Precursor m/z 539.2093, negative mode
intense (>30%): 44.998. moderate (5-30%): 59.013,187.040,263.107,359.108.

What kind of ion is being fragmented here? [M+HCOO]-. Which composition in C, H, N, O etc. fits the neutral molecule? C26H32F2O7. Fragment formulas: 59.013 C2H3O2-; 44.998 CHO2-. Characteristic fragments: 59.013 = acetate or sugar cross-ring ion. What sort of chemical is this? Pregnane steroids. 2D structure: CC(=O)OCC(=O)C12OC(C)(C)OC1CC1C3CC(F)C4=CC(=O)C=CC4(C)C3(F)C(O)CC12C. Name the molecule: fluocinonide. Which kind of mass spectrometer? Orbitrap ID-X. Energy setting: NCE 60%.
